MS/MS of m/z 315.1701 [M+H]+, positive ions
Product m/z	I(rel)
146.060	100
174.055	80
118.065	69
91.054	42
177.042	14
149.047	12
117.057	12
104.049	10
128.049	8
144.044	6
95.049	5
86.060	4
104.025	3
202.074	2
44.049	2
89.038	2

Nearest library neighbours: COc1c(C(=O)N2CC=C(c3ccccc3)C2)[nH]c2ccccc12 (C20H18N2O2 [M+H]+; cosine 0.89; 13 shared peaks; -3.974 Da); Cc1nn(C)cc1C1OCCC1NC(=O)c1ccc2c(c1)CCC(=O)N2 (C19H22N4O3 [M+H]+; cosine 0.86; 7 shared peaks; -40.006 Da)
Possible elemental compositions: C18H22N2O3 (-0.7 ppm), C15H26ClF3O (+1.3 ppm), C11H28ClN4O2P (-3.2 ppm), C15H23FN2O4 (-4.3 ppm); 18 CHNOPSFCl formulas within 5 ppm
Elemental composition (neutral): C18H22N2O3
Identify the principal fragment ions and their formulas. 174.055 C10H8NO2+; 146.060 C9H8NO+; 118.065 C8H8N+; 117.057 C8H7N+; 91.054 C7H7+
The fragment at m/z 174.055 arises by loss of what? C8H15NO
Molecular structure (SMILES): C(C1CC1)C1COCCN1C(=O)c1[nH]c2ccccc2c1OC
MS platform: Orbitrap ID-X
Energy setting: 60% (normalized)
